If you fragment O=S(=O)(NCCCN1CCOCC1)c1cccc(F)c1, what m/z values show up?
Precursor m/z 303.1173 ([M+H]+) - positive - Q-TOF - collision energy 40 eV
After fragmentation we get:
Major (above 30% of base peak): 158.992, 95.030, 100.076, 188.018
Moderate (5-30%): 303.118, 128.108, 216.050
Minor (below 5%): 102.092
